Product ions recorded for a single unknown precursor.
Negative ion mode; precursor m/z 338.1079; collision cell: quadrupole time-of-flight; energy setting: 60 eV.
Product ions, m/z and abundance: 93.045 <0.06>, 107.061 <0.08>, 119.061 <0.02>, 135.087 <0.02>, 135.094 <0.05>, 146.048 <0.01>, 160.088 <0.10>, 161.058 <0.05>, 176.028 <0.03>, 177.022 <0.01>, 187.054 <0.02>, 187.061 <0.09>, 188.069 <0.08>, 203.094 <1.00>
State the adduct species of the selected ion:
[M-H]-
Monoisotopic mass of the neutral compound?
339.1154
Annotated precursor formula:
C17H16N5OS-
Annotated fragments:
161.058 C8H7N3O-; 160.088 C9H10N3-; 135.094 C8H11N2-; 93.045 C5H5N2-
m/z 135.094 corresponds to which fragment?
C8H11N2-
For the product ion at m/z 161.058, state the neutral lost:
C9H9N2S
Molecular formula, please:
C17H17N5OS
Rings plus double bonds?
12
Contained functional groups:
amide; benzene ring; pyrimidine
2D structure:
Cc1ncc(C(=O)Nc2nc(-c3ccccc3)ns2)c(C(C)C)n1
